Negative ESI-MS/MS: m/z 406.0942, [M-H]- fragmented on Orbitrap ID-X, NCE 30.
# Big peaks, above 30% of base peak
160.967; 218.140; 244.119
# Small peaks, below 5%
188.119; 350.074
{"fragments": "244.119 C12H14N5O-; 218.140 C11H16N5-; 160.967 C5H3Cl2N2-", "formula": "C17H19Cl2N7O", "rdbe": "11", "class": "Organoheterocyclic compounds > Pyrazolopyridines", "smiles": "Cc1nn(C)c2nc(NNC(=O)Nc3cc(Cl)nc(Cl)c3)cc(C(C)C)c12"}
